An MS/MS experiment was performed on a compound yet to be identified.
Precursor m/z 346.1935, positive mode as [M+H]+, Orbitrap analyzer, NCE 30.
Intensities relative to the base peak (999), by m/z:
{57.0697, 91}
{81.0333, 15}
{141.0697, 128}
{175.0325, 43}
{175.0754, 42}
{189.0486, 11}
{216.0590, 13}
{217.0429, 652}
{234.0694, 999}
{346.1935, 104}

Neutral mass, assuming [M+H]+: 346.1935 - 1.0073 = 345.1862 Da.
20 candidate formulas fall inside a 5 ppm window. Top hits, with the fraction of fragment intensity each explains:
C9H25F2N9OS -2.5 ppm, 97%
C18H29ClFNO2 -2.5 ppm, 91%
C11H23N9O4 -3.1 ppm, 91%
C19H27N3OS -3.7 ppm, 98%
C13H26F3N3O4 -3.8 ppm, 91%
Consensus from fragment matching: C19H27N3OS (-3.7 ppm error, RDBE 8).
Consistent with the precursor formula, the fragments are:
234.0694 C11H12N3OS+, loss of C8H16
217.0429 C11H9N2OS+, loss of C8H19N
175.0325 C9H7N2S+, loss of C10H21NO
57.0697 C4H9+, loss of C15H19N3OS; butyl cation
These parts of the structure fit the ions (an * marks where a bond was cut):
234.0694 *NC(=O)CSc1ncc(-c2ccccc2)[nH]1
217.0429 *C(=O)CSc1ncc(-c2ccccc2)[nH]1
175.0325 *Sc1ncc(-c2ccccc2)[nH]1
57.0697 *C(C)(C)C
Verdict: 2-[(5-phenyl-1H-imidazol-2-yl)sulfanyl]-N-(2,4,4-trimethylpentan-2-yl)acetamide, formula C19H27N3OS, SMILES CC(C)(C)CC(C)(C)NC(=O)CSc1ncc(-c2ccccc2)[nH]1.
